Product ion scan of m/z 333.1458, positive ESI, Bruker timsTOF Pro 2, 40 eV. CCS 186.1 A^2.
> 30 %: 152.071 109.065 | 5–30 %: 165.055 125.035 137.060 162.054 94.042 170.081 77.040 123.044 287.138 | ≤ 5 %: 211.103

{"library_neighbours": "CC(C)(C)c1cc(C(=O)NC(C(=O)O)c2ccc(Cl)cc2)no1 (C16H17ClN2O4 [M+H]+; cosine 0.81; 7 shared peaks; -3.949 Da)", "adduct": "[M+H]+", "formula": "C17H20N2O5", "fragments": "165.055 C9H9O3+; 162.054 C9H8NO2+; 152.071 C8H10NO2+; 137.060 C8H9O2+; 125.035 C5H5N2O2+; 109.065 C7H9O+; 94.042 C6H6O+; 77.040 C6H5+", "groups": "carboxylic acid, amide, methoxy, benzene ring", "smiles": "COc1cccc(C(NC(=O)c2cc(C(C)(C)C)on2)C(=O)O)c1", "name": "2-[(5-tert-butyl-1,2-oxazol-3-yl)formamido]-2-(3-methoxyphenyl)acetic acid"}
